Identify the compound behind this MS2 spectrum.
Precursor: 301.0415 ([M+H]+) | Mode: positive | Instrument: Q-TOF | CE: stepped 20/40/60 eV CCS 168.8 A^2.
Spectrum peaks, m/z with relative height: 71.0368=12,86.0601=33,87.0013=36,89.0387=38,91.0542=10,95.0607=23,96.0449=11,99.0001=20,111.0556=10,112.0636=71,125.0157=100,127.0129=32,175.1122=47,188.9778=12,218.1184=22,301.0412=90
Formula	C12H13ClN2O3S
Smiles	Cc1ccc(S(=O)(=O)Nc2onc(C)c2C)cc1Cl
